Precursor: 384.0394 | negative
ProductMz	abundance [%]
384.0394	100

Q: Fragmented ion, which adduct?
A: [M+Cl]-
Q: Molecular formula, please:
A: C13H14F3N3O3S
Q: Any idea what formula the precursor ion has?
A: C13H14ClF3N3O3S-
Q: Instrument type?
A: Orbitrap ID-X
Q: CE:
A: stepped or merged NCE 15/20/60
